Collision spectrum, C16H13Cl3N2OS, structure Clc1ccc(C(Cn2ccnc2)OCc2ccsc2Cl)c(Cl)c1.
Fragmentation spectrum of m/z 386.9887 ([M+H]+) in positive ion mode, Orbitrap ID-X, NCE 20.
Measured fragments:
[69.0445, 7.0] [C3H5N2+],[130.9715, 72.1] [C5H4ClS+],[199.0090, 9.3],[386.9882, 100.0] [C16H14Cl3N2OS+]
